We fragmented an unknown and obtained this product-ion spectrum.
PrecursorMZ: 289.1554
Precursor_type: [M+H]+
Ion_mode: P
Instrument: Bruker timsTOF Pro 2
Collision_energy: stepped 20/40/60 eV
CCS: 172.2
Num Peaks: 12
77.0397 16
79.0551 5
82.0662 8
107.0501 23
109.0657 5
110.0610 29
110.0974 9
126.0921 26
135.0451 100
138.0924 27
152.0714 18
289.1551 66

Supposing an [M+H]+ ion, M works out to 289.1554 - 1.0073 = 288.1481 Da.
Within 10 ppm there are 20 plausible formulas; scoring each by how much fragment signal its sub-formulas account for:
C9H20N8OS +0.2 ppm, 93%
C16H20N2O3 +2.5 ppm, 100%
C11H21ClN6O +5.5 ppm, 100%
C10H21N6O2P +6.1 ppm, 100%
C9H17FN8O2 +7.9 ppm, 100%
Rather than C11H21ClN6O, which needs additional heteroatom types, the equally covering C16H20N2O3 is selected (+2.5 ppm, RDBE 8).
So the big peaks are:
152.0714 C8H10NO2+, loss of C8H11NO
138.0924 C8H12NO+, loss of C8H9NO2
135.0451 C8H7O2+, loss of C8H14N2O
126.0921 C7H12NO+, loss of C9H9NO2
110.0974 C7H12N+, loss of C9H9NO3
110.0610 C6H8NO+, loss of C10H13NO2
107.0501 C7H7O+, loss of C9H14N2O2
82.0662 C5H8N+, loss of C11H13NO3
77.0397 C6H5+, loss of C10H16N2O3; phenyl
Hence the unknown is CCc1noc(CC)c1CNC(=O)c1ccc(O)cc1C, corresponding to C16H20N2O3.
